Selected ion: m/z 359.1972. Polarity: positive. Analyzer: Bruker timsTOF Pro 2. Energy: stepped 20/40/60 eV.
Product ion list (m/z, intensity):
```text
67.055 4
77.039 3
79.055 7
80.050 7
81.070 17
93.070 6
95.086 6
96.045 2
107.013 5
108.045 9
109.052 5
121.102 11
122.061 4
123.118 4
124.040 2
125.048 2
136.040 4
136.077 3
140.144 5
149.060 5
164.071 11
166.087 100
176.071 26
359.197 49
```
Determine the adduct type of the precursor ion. [M+H]+
Determine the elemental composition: C20H26N2O4
Canonical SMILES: O=C(NCCC1CC2CCC1C2)C(=O)Nc1ccc2c(c1)OCCCO2
